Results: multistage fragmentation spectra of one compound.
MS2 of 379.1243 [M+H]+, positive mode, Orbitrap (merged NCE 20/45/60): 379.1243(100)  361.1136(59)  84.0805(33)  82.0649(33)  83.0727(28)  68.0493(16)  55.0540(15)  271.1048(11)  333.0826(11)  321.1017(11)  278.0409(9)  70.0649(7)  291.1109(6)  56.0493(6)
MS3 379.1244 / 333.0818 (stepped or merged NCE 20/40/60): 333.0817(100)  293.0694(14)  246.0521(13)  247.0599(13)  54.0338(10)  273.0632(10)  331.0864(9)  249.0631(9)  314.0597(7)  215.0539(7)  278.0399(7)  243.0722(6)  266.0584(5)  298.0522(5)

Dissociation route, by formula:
C17H17F6N2O+, minus C2H6O gives C15H11F6N2+
Formula	C17H16F6N2O
Smiles	OC(c1cc(C(F)(F)F)nc2c(C(F)(F)F)cccc12)C1CCCCN1
Name	mefloquine
